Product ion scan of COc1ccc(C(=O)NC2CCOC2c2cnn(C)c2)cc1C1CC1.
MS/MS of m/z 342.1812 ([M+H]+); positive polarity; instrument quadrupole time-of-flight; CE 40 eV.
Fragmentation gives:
Masse 175.076 Int. 999 = C11H11O2+
Masse 147.081 Int. 160 = C10H11O+
Masse 149.037 Int. 121
Masse 93.072 Int. 97 = C7H9+
Masse 123.092 Int. 81 = C7H11N2+
Masse 117.068 Int. 78
Masse 160.077 Int. 71 = C10H10NO+
Masse 115.056 Int. 66 = C9H7+
